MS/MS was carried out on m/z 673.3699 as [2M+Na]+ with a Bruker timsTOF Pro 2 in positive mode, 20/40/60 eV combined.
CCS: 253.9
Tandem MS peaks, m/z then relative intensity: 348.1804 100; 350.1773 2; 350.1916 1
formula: C18H23N5O
fragments: 348.1804 C18H23N5NaO+
rdbe: 10
